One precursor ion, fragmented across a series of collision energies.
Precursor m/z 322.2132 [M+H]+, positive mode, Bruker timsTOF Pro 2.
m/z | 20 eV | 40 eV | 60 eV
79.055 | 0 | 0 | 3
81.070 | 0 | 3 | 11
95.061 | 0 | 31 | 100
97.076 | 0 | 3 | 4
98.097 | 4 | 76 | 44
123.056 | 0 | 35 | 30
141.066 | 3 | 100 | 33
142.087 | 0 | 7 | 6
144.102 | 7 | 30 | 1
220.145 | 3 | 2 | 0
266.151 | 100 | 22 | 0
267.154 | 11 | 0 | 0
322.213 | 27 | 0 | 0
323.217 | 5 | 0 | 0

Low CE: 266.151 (C13H20N3O3+) most intense. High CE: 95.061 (C5H7N2+) most intense.
Q: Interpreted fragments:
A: 266.151 C13H20N3O3+, 144.102 C7H14NO2+, 123.056 C6H7N2O+, 98.097 C6H12N+, 95.061 C5H7N2+, 81.070 C6H9+
Q: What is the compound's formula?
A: C17H27N3O3
Q: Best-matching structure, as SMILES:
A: CC1CCCC(C(=O)OC(C)(C)C)N1C(=O)Cc1ccnn1C
